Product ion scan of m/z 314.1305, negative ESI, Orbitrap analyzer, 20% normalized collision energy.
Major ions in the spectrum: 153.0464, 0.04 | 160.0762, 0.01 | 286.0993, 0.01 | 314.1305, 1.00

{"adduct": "[M-H]-", "neutral_mass": "315.1383", "precursor_ion": "C17H17FN3O2-", "fragments": "153.0464 C7H6FN2O-", "formula": "C17H18FN3O2", "rdbe": "10", "groups": "amide, aniline nitrogen, benzene ring, aryl fluoride", "smiles": "CCN(CC(=O)Nc1ccc(F)c(C(N)=O)c1)c1ccccc1"}
